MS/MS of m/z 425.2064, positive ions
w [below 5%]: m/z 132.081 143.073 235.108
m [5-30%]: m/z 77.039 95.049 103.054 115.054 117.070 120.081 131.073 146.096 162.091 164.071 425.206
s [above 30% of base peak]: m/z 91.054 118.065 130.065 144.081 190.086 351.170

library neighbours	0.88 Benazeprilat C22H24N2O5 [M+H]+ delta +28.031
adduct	[M+H]+
neutral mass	424.1998
candidate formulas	C24H28N2O5 (-1.6 ppm), C19H31F3N2O3S (-3.8 ppm), C20H24N8O3 (+4.7 ppm); 61 CHNOPSFCl formulas within 5 ppm
formula	C24H28N2O5
fragments	351.170 C21H23N2O3+; 190.086 C11H12NO2+; 130.065 C9H8N+; 118.065 C8H8N+; 91.054 C7H7+
class	Organic acids and derivatives > Carboxylic acids and derivatives > Amino acids, peptides, and analogues
name	benazepril
smiles	CCOC(=O)C(CCc1ccccc1)NC1CCc2ccccc2N(CC(=O)O)C1=O
instrument	Orbitrap ID-X, MSn scans merged into one pseudo-MS2
collision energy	stepped or merged NCE 20/30/40/60
